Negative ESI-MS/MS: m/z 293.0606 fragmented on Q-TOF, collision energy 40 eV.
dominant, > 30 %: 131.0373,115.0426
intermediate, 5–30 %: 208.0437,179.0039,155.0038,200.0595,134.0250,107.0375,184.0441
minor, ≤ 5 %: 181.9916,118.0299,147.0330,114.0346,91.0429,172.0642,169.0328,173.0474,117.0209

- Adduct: [M-H]-
- Which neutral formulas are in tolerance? C13H14N2O4S (+1.5 ppm), C7H17Cl2FN4O3 (+5.8 ppm), C10H16Cl2N4O2 (+9.7 ppm), C10H18N2O4S2 (-9.9 ppm); 58 CHNOPSFCl formulas within 10 ppm
- Empirical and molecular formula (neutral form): C13H14N2O4S
- Write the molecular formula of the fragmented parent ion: C13H13N2O4S-
- Peak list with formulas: 200.0595 C11H8N2O2-, 184.0441 C8H10NO2S-, 181.9916 C7H4NO3S-, 179.0039 C8H5NO2S-, 155.0038 C6H5NO2S-
- Note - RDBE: 8
- Molecular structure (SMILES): CCS(=O)(=O)c1ccc(NC(=O)c2cc(C)no2)cc1
- Name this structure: N-[4-(ethanesulfonyl)phenyl]-3-methyl-1,2-oxazole-5-carboxamide
